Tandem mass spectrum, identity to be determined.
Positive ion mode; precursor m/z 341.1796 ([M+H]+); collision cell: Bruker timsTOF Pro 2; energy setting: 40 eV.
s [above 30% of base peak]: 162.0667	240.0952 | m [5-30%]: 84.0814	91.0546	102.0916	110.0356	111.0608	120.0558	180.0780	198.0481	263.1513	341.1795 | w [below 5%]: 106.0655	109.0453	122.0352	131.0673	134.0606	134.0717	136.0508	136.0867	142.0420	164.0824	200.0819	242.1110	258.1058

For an [M+H]+ ion, the uncharged species has mass 341.1796 - 1.0073 = 340.1723 Da.
39 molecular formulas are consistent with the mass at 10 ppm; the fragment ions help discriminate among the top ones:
C11H20N10O3 +1.0 ppm, 96%
C9H22F2N10S +1.6 ppm, 91%
C16H22F2N4O2 +3.6 ppm, 100%
C15H24N4O5 -6.9 ppm, 92%
C19H21FN4O +7.0 ppm, 96%
The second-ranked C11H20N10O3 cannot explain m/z 111.0608, whereas C16H22F2N4O2 assigns it as C7H8F+.
On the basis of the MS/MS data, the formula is C16H22F2N4O2 (+3.6 ppm; 7 rings and double bonds).
Peak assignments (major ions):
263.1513 C13H19N4O2+, loss of C3H4F2
240.0952 C11H12F2N3O+, loss of C5H11NO
162.0667 C8H8N3O+, loss of C8H15F2NO
102.0916 C5H12NO+, loss of C11H11F2N3O
84.0814 C5H10N+, loss of C11H13F2N3O2; tetrahydropyridinium (piperidine type)
Final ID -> O=C(c1cnn2c1NC(C1CC1)CC2C(F)F)N1CCCC(O)C1 | C16H22F2N4O2
